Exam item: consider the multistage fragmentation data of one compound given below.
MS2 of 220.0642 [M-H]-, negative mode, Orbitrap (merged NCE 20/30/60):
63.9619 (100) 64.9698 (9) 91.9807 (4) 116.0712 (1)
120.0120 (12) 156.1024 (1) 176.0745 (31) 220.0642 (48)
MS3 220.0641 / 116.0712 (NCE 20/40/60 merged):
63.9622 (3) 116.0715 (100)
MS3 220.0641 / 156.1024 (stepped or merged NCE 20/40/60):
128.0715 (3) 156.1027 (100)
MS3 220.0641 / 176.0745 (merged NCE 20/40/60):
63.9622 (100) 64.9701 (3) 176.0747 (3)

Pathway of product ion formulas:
C8H14NO4S-, minus C3H4O2S gives C5H10NO2-
C8H14NO4S-, minus O2S gives C8H14NO2-
C8H14NO4S-, minus CO2 gives C7H14NO2S-
Composition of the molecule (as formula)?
C8H15NO4S
What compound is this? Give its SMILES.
CC(C)C(C(=O)O)N1CCCS1(=O)=O
